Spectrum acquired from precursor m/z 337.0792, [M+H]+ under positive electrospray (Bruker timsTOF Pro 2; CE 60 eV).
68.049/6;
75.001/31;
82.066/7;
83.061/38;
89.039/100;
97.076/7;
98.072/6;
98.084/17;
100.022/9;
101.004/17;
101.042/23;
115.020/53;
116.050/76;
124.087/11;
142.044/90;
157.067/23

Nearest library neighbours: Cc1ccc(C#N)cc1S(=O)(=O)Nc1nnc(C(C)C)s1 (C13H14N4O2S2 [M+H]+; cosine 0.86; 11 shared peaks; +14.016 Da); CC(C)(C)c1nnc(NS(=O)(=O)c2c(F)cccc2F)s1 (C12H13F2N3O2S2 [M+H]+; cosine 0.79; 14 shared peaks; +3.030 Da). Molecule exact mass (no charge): 336.0715. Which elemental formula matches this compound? C14H16N4O2S2. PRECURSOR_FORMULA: C14H17N4O2S2+. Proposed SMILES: Cc1cc(C#N)ccc1S(=O)(=O)Nc1nnc(C(C)(C)C)s1.
